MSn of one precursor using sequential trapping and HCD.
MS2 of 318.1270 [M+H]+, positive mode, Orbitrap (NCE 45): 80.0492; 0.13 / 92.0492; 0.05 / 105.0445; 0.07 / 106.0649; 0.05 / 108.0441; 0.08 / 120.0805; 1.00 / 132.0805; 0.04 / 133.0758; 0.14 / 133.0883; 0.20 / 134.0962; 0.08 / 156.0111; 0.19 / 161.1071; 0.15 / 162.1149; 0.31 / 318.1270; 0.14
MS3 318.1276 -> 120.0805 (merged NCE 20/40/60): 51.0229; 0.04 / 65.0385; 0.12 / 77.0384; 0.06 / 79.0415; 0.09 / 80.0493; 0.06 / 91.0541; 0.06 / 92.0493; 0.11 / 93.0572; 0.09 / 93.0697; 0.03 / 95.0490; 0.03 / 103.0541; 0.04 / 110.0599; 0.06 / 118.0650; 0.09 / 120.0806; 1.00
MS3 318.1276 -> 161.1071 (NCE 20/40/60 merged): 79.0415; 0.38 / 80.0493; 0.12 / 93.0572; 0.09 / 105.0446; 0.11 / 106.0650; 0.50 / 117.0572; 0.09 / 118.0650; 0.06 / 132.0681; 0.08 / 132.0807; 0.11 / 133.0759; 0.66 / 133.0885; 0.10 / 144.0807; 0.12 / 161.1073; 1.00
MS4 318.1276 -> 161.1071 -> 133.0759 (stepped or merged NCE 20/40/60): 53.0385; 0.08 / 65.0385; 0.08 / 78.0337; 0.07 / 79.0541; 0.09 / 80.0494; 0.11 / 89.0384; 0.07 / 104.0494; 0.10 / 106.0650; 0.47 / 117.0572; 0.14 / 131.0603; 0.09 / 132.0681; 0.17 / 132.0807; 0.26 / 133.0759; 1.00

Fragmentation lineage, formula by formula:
C16H20N3O2S+ -(C8H10N2O2S)-> C8H10N+
C16H20N3O2S+ -(C6H7NO2S)-> C10H13N2+ -(C2H4)-> C8H9N2+
Identify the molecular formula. C16H19N3O2S
Structure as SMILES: Nc1ccc(S(=O)(=O)N2CCCCC2c2cccnc2)cc1
